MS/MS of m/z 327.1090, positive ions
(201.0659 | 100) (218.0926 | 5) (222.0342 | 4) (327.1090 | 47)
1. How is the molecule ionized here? [M+H]+
2. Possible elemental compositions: C15H22Cl2F2O (+0.4 ppm), C16H14N4O4 (+0.7 ppm), C13H18ClF3N2O2 (+2.6 ppm), C15H18O8 (+4.8 ppm), C15H19ClN2O4 (-4.9 ppm); 33 CHNOPSFCl formulas within 5 ppm
3. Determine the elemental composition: C16H14N4O4
4. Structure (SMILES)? Cc1ocnc1C(=O)NCc1cccc(-n2ccc(C(=O)O)n2)c1
5. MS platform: Orbitrap ID-X
6. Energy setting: 20% (normalized)
